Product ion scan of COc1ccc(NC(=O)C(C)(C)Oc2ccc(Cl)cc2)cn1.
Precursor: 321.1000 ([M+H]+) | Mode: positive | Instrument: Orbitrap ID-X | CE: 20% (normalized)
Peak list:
124.0634:2 165.1023:74 193.0973:90 194.1050:76 321.1003:100
